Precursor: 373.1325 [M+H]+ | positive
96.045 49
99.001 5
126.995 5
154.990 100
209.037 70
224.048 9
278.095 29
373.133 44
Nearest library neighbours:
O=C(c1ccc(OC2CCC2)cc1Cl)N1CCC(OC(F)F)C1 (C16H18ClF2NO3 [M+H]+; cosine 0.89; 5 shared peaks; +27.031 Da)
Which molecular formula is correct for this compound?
C20H21ClN2O3
Interpreted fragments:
278.095 C15H17ClNO2+, 154.990 C7H4ClO2+, 96.045 C5H6NO+
To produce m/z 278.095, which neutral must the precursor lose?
C5H5NO
Annotated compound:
4-{[1-(2-chloro-4-cyclobutoxybenzoyl)pyrrolidin-3-yl]oxy}pyridine
Canonical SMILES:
O=C(c1ccc(OC2CCC2)cc1Cl)N1CCC(Oc2ccncc2)C1
Which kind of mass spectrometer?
Bruker timsTOF Pro 2
CE:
20/40/60 eV combined
Collision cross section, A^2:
196.5
